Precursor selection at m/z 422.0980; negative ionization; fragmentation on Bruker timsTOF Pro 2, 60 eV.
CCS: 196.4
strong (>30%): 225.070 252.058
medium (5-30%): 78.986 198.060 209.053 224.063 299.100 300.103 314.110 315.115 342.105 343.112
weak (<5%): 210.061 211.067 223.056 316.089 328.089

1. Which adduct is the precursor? [M-H]-
2. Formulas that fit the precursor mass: C22H18FN3O3S (0.0 ppm), C17H13F4N7O2 (-3.3 ppm), C27H18ClNO2 (+6.3 ppm), C17H15F6N3O3 (+8.3 ppm), C15H20F3N5O2S2 (+10.0 ppm); 227 CHNOPSFCl formulas within 10 ppm
3. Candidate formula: C22H18FN3O3S
4. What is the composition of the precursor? C22H17FN3O3S-
5. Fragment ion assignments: 342.105 C21H13FN3O-, 252.058 C14H7FN3O-, 224.063 C13H7FN3-, 209.053 C13H6FN2-, 78.986 CH3O2S-
6. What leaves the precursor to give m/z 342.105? CH4O2S
7. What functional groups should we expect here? amide, sulfone, benzene ring, imidazole, aryl fluoride
8. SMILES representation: Cc1ccc(S(C)(=O)=O)cc1C(=O)Nc1ccc(-c2nc3c(F)cccc3[nH]2)cc1
